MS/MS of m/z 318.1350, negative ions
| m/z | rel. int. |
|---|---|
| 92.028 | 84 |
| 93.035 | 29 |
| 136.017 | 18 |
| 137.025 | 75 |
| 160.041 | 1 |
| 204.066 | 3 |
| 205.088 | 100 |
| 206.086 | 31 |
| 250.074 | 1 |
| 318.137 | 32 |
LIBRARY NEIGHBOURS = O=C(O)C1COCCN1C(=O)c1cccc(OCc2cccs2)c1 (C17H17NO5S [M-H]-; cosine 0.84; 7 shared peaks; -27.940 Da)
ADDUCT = [M-H]-
NEUTRAL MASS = 319.1420
FORMULA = C17H21NO5
RDBE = 8
NAME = 4-{3-[(3-methylbut-2-en-1-yl)oxy]benzoyl}morpholine-3-carboxylic acid
SMILES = CC(C)=CCOc1cccc(C(=O)N2CCOCC2C(=O)O)c1
INSTRUMENT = Bruker timsTOF Pro 2
COLLISION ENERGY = stepped 20/40/60 eV
CCS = 176.1
